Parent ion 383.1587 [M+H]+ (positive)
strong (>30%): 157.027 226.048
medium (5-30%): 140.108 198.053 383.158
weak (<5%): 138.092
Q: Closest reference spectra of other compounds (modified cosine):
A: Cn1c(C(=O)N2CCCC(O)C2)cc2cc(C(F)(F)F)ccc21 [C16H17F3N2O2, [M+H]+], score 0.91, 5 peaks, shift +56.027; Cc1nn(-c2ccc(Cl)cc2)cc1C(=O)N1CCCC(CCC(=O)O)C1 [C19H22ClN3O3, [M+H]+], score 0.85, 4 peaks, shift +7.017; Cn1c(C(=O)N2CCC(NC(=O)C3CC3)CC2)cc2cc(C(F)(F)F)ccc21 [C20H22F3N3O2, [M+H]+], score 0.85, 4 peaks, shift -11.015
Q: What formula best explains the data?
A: C19H21F3N2O3
Q: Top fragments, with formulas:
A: 226.048 C11H7F3NO+, 198.053 C10H7F3N+, 140.108 C8H14NO+
Q: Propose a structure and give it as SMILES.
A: Cn1c(C(=O)N2CCCCC2CCC(=O)O)cc2cc(C(F)(F)F)ccc21
Q: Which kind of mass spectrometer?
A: Bruker timsTOF Pro 2
Q: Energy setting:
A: 20/40/60 eV combined
Q: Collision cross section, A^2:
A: 189.8
